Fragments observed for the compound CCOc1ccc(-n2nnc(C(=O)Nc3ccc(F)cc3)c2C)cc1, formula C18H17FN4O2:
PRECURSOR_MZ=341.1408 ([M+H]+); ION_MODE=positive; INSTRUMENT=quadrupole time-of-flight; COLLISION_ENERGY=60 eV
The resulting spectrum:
91.055 860
117.058 859
118.065 739
119.050 274
134.061 254
145.053 331
146.060 999
174.055 383
